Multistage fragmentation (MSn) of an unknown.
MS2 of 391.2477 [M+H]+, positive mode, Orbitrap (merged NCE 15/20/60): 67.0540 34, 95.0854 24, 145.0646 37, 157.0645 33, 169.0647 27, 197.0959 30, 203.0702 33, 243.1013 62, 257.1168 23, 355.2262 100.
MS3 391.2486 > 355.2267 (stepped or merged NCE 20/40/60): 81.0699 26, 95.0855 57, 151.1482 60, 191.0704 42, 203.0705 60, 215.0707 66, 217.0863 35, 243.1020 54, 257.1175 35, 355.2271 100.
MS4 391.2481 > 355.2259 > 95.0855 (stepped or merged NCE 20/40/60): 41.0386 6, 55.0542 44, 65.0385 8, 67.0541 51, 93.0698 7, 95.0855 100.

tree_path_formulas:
C23H35O5+ -(H4O2)-> C23H31O3+ -(C16H20O3)-> C7H11+
{"formula": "C23H34O5", "class": "Benzenoids > Benzene and substituted derivatives > Phenoxyacetic acid derivatives", "smiles": "CCCCCC(O)CCC1C(O)CC2Cc3c(cccc3OCC(=O)O)CC21", "name": "Treprostinil"}
